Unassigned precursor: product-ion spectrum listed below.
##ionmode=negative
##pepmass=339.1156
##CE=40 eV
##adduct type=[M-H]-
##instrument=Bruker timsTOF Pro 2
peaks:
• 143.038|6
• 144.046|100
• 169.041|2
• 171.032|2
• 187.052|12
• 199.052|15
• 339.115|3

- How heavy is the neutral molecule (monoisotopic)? 340.1223
- PRECURSOR_FORMULA: C19H16FN2O3-
- Which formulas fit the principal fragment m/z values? 144.046 C9H6NO-; 143.038 C9H5NO-
- Ion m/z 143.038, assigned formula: C9H5NO-
- Which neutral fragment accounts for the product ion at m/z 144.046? C10H10FNO2
- State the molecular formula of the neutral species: C19H17FN2O3
- Rings/DBs: 12
- Please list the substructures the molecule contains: amide, methoxy, benzene ring, pyridine, aryl fluoride
- Translate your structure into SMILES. COc1cc(CCNC(=O)c2c[nH]c(=O)c3ccccc23)ccc1F
- Name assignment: N-[2-(4-fluoro-3-methoxyphenyl)ethyl]-1-oxo-1,2-dihydroisoquinoline-4-carboxamide
